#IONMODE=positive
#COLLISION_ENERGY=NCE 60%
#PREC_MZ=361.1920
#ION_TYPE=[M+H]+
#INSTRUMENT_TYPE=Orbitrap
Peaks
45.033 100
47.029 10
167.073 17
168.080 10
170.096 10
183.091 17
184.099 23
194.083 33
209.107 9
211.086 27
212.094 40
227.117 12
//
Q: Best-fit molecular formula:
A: C20H25FN2O3
Q: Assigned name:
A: Flobetapir
Q: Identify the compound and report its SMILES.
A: CNc1ccc(C=Cc2ccc(OCCOCCOCCF)nc2)cc1
